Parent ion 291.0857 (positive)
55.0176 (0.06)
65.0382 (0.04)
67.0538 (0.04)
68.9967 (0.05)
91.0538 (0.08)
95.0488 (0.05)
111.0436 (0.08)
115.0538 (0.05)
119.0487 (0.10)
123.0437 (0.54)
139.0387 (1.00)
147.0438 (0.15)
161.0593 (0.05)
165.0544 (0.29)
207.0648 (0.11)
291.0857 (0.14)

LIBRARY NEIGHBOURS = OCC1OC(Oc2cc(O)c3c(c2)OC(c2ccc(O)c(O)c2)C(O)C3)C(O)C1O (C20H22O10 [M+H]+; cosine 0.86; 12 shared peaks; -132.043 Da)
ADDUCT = [M+H]+
FORMULA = C15H14O6
FRAGMENTS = 165.0544 C9H9O3+; 147.0438 C9H7O2+; 139.0387 C7H7O3+; 123.0437 C7H7O2+; 119.0487 C8H7O+
NP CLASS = Shikimates and Phenylpropanoids > Flavonoids
NAME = (+)-catechin
SMILES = Oc1cc(O)c2c(c1)OC(c1ccc(O)c(O)c1)C(O)C2
INSTRUMENT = Orbitrap ID-X
COLLISION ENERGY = stepped or merged NCE 15/20/60
